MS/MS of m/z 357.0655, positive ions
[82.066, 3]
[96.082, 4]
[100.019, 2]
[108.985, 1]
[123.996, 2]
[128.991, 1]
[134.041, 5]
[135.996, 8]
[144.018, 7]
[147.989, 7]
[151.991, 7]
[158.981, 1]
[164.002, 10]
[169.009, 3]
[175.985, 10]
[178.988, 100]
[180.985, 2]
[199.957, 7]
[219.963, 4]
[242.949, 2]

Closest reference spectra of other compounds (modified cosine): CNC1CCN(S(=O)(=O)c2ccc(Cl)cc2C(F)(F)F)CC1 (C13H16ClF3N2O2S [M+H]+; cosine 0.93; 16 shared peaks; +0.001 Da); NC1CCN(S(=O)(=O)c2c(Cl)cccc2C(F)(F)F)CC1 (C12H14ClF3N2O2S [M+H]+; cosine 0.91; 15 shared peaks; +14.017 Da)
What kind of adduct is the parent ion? [M+H]+
Which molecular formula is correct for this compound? C13H16ClF3N2O2S
Key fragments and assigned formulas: 219.963 C7H4ClFNO2S+; 199.957 C7H3ClNO2S+; 144.018 C7H3F3+; 96.082 C6H10N+; 82.066 C5H8N+
Which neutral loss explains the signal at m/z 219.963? C6H13F2N
Translate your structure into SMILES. S(=O)(=O)(c1ccc(Cl)cc1C(F)(F)F)N1CCC(N)CC1C
Which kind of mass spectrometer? Bruker timsTOF Pro 2
Collision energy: 60 eV
Collision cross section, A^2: 172.7
